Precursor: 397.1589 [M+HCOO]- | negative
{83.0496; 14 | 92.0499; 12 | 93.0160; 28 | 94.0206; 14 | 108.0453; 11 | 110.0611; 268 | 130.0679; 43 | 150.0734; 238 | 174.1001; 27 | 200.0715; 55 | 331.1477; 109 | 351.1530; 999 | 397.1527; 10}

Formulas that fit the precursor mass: C13H20N8O4 (-0.2 ppm), C13H28N4O3S2 (+1.2 ppm), C18H22F2N2O3 (+2.4 ppm), C17H27ClF2O3 (-2.8 ppm), C10H21FN8O5 (-3.4 ppm); 57 CHNOPSFCl formulas within 10 ppm
Provide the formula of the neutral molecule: C18H22F2N2O3
Losses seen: CH2O2 (formic acid from the adduct) to 351.1530
Assigned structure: Cc1oc2ccccc2c1CCNC(=O)N1CCOC(C)(C(F)F)C1
Compound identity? 2-(difluoromethyl)-2-methyl-N-[2-(2-methyl-1-benzofuran-3-yl)ethyl]morpholine-4-carboxamide
MS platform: Bruker timsTOF Pro 2
CE: 20/40/60 eV combined
CCS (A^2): 192.7
